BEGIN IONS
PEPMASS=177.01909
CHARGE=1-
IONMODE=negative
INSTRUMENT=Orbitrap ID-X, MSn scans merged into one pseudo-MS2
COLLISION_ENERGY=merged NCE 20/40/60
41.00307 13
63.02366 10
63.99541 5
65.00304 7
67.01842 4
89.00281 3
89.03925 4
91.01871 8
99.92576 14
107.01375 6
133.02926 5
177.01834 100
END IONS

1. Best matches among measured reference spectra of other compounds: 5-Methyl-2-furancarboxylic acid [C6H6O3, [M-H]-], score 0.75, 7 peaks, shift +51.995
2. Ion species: [M-H]-
3. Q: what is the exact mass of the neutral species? 178.0266
4. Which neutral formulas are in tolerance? C7H8F2OS (-0.1 ppm), C9H6O4 (-1.4 ppm), C4H7ClN4O2 (+3.4 ppm)
5. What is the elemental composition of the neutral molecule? C9H6O4
6. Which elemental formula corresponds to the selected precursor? C9H5O4-
7. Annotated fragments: 133.02926 C8H5O2-
8. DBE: 7
9. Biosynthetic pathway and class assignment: Polyketides; Chromanes; Chromones
10. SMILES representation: O=c1ccoc2cc(O)cc(O)c12
11. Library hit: 5,7-Dihydroxychromone
12. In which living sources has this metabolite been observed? Maclura tricuspidata, Garcinia kola, Garcinia conrauana, Bauhinia purpurea, among others
